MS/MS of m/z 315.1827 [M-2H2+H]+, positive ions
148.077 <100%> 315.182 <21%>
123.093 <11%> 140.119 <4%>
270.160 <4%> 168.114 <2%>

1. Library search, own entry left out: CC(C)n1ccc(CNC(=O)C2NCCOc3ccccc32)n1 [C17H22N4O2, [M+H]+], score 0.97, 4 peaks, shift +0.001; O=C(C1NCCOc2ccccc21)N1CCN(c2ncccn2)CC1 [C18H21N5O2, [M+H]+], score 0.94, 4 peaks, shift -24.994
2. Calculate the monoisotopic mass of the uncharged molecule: 318.2056
3. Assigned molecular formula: C17H26N4O2
4. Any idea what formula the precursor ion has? C17H23N4O2+
5. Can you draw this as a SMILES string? Cc1ccccc1C(CC(=O)N1CC(C)NC(C)C1)NC(N)=O
6. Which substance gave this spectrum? [3-(3,5-dimethylpiperazin-1-yl)-1-(2-methylphenyl)-3-oxopropyl]urea
7. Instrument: Bruker timsTOF Pro 2
8. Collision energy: 20 eV
